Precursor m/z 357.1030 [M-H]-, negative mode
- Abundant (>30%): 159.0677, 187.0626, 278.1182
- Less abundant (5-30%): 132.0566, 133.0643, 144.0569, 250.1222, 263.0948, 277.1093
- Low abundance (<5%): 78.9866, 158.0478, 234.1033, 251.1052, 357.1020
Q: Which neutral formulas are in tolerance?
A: C17H18N4O3S (+0.9 ppm), C10H18N10OS2 (-1.0 ppm), C14H24F2O4S2 (+5.2 ppm); 103 CHNOPSFCl formulas within 10 ppm
Q: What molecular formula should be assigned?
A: C17H18N4O3S
Q: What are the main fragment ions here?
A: 278.1182 C16H14N4O-, 187.0626 C9H7N4O-, 159.0677 C8H7N4-
Q: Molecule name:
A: N-{5,6-dimethyl-7H-pyrrolo[2,3-d]pyrimidin-4-yl}-3-(methanesulfonylmethyl)benzamide
Q: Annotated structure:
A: Cc1[nH]c2ncnc(NC(=O)c3cccc(CS(C)(=O)=O)c3)c2c1C
Q: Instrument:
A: Bruker timsTOF Pro 2
Q: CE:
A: 40 eV
Q: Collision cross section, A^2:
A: 188.0
